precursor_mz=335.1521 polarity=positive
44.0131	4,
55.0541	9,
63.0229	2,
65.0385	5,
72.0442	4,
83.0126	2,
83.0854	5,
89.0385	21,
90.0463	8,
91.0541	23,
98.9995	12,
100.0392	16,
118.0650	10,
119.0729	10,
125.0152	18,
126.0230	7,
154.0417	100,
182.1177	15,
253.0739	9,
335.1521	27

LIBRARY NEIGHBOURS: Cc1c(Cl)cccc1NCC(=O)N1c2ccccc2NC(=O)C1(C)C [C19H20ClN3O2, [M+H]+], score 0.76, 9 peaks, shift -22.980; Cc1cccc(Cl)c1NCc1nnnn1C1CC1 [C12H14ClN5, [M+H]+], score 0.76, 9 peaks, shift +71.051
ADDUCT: [M+H]+
NEUTRAL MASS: 334.1448
CANDIDATE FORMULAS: C18H23ClN2O2 (+0.1 ppm), C14H24FN2O4P (-2.8 ppm), C16H22N4O2S (-4.6 ppm); 26 CHNOPSFCl formulas within 5 ppm
FORMULA: C18H23ClN2O2
PRECURSOR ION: C18H24ClN2O2+
FRAGMENTS: 154.0417 C8H9ClN+, 91.0541 C7H7+, 89.0385 C7H5+
SMILES: Cc1ccc(N2CC(C(=O)NC3CCCCC3)CC2=O)cc1Cl
INSTRUMENT: Orbitrap ID-X, MSn scans merged into one pseudo-MS2
COLLISION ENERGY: merged NCE 20/30/40/60
